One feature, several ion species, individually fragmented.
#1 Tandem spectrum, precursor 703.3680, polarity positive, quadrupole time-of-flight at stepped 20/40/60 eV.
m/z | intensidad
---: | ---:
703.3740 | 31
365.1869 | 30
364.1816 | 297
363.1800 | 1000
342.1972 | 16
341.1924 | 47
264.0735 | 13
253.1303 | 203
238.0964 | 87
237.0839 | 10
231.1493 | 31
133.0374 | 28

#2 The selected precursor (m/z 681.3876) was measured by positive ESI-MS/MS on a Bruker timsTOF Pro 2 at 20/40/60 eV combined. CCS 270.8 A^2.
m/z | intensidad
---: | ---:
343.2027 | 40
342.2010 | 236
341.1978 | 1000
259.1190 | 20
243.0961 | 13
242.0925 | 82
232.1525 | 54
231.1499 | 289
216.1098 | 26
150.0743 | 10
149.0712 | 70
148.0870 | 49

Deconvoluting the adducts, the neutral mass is 340.1894 from 703.3680 as [2M+Na]+, 340.1902 from 681.3876 as [2M+H]+.
{"formula": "C19H24N4O2", "fragments": "from the [2M+H]+ precursor, 341.1978 C19H25N4O2+; 242.0925 C13H12N3O2+; 231.1499 C14H19N2O+; 149.0712 C8H9N2O+; 148.0870 C8H10N3+", "smiles": "O=C(NC1CCCCC1)c1ccc(NCc2noc(C3CC3)n2)cc1", "name": "N-cyclohexyl-4-{[(5-cyclopropyl-1,2,4-oxadiazol-3-yl)methyl]amino}benzamide"}
